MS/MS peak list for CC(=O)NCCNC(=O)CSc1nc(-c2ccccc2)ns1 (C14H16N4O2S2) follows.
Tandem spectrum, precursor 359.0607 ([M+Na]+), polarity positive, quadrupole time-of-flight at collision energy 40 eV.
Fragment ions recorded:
121.036=100.0, 180.094=9.1, 277.017=5.0, 315.049=4.3
